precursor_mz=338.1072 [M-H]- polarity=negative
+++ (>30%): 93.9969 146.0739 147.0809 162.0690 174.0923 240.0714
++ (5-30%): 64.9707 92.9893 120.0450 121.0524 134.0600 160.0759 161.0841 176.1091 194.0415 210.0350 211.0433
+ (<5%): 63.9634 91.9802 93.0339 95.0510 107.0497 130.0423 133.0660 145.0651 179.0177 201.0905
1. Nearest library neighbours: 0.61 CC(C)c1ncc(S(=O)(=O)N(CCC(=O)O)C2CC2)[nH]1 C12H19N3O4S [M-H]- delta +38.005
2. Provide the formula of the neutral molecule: C16H21NO5S
3. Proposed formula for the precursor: C16H20NO5S-
4. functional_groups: carboxylic acid; sulfonamide; benzene ring
5. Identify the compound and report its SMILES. CN(C1CC(C(=O)O)C1)S(=O)(=O)c1ccc2c(c1)CC(C)(C)O2
6. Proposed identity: (1s,3s)-3-(N-methyl-2,2-dimethyl-2,3-dihydro-1-benzofuran-5-sulfonamido)cyclobutane-1-carboxylic acid
7. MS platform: Bruker timsTOF Pro 2
8. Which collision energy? 60 eV
9. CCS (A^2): 176.6
